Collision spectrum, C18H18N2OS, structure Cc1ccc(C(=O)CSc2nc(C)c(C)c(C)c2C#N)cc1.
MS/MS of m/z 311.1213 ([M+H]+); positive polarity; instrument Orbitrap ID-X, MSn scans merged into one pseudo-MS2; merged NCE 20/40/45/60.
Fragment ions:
Peak m/z:
51.0229 65.0385 77.0385 79.0541 91.0541 95.0490 103.0541 105.0697 109.0647 116.0494 118.0650 119.0489 119.0601 145.0759 178.0559 191.0637 192.0715 293.1112 311.1211
Height:
8 46 9 8 60 6 4 38 12 6 8 51 15 7 4 42 12 5 100
ann:
- - [C6H5+] [C6H7+] [C7H7+] - [C8H7+] [C8H9+] - [C8H6N+] [C8H8N+] [C8H7O+] - [C9H9N2+] [C9H10N2S+] [C10H11N2S+] [C10H12N2S+] [C18H17N2S+] [C18H19N2OS+]
